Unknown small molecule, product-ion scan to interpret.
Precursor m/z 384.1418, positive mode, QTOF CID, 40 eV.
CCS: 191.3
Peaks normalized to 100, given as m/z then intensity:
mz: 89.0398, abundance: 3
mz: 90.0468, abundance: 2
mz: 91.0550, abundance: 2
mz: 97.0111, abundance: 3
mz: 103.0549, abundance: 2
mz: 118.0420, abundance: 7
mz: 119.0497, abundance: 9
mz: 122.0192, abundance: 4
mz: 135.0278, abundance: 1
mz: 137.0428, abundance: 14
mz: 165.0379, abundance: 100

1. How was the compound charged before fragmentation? [M+H]+
2. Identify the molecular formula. C17H25N3O3S2
3. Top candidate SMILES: CSCc1cccc(C(=O)N2CCN(S(=O)(=O)N3CCCC3)CC2)c1
